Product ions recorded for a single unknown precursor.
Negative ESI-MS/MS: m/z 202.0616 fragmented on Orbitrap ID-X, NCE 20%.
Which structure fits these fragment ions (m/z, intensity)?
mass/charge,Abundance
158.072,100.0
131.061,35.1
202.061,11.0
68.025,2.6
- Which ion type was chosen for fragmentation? [M-H]-
- MolecularFormula: C10H9N3O2
- Which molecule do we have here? 2-methyl-4-(1H-1,2,4-triazol-1-yl)benzoic acid
- Candidate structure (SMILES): Cc1cc(-n2cncn2)ccc1C(=O)O
